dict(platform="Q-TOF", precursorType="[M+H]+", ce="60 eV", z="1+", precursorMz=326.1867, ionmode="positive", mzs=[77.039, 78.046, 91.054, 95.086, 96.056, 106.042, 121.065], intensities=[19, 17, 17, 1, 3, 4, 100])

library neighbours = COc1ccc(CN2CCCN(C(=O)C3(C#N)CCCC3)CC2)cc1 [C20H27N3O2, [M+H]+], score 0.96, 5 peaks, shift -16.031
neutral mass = 325.1790
candidate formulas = C19H23N3O2 (+1.2 ppm), C16H24FN3O3 (-2.3 ppm), C12H20FN9O (+6.0 ppm), C13H28ClN3O4 (+8.0 ppm); 28 CHNOPSFCl formulas within 10 ppm
formula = C19H23N3O2
smiles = COc1ccc(Cn2nccc2NC(=O)C2CC3CCC2C3)cc1
